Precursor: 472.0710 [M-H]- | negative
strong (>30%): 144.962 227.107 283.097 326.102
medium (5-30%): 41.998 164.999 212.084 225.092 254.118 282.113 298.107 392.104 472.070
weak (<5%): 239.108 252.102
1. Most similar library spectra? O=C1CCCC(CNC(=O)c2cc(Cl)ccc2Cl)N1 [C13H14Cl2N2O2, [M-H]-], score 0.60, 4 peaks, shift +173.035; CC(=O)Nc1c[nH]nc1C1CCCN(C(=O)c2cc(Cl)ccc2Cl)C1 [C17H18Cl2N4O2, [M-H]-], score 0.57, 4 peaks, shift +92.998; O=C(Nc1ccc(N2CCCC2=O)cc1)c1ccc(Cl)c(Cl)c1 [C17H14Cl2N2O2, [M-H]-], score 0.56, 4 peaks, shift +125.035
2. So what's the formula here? C24H21Cl2NO5
3. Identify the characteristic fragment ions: 41.998 = cyanate
4. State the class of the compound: Amino acids, peptides, and analogues
5. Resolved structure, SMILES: COc1cccc(OC)c1-c1ccc(CC(NC(=O)c2c(Cl)cccc2Cl)C(=O)O)cc1
6. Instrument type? Orbitrap ID-X
7. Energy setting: 30% (normalized)
